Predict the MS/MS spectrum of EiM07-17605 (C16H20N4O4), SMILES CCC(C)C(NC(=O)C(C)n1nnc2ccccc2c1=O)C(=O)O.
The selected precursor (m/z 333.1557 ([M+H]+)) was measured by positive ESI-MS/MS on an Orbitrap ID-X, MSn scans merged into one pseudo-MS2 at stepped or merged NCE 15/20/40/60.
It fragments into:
> 44.049 Th / 12 [C2H6N+]
> 51.023 Th / 23 [C4H3+]
> 65.038 Th / 34 [C5H5+]
> 69.070 Th / 23 [C5H9+]
> 77.038 Th / 30 [C6H5+]
> 86.096 Th / 62 [C5H12N+]
> 91.054 Th / 11
> 95.049 Th / 10 [C6H7O+]
> 105.033 Th / 10
> 112.112 Th / 17 [C7H14N+]
> 121.028 Th / 48 [C7H5O2+]
> 146.060 Th / 100
> 158.118 Th / 52 [C8H16NO2+]
> 164.071 Th / 25
> 231.149 Th / 17
> 259.144 Th / 11
